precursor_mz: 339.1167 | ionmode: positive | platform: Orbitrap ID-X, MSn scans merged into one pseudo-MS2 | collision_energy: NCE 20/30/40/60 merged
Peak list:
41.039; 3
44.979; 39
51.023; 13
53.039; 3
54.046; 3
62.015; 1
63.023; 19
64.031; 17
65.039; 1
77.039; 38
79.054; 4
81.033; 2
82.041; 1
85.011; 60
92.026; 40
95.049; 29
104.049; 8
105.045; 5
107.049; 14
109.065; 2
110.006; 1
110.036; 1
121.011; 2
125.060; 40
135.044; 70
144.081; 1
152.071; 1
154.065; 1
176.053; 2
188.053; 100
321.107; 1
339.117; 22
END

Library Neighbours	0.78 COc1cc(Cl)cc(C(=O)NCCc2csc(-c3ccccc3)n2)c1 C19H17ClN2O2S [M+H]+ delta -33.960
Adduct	[M+H]+
Candidate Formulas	C14H21F2O5P (-0.1 ppm), C12H23F4O2PS (+0.5 ppm), C15H21ClF2O4 (-0.6 ppm), C19H18N2O2S (+1.6 ppm), C10H22Cl2F2N4O2 (+1.9 ppm); 40 CHNOPSFCl formulas within 5 ppm
Formula	C19H18N2O2S
Fragments	188.053 C11H10NS+, 135.044 C8H7O2+, 92.026 C6H4O+
Diagnostic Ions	135.044 = methylenedioxybenzyl or methoxybenzoyl, 77.039 = phenyl
Class	Benzene and substituted derivatives
Groups	amide, methoxy, benzene ring, thiazole
Smiles	COc1cccc(C(=O)NCCc2csc(-c3ccccc3)n2)c1
Name	3-methoxy-N-[2-(2-phenyl-1,3-thiazol-4-yl)ethyl]benzamide
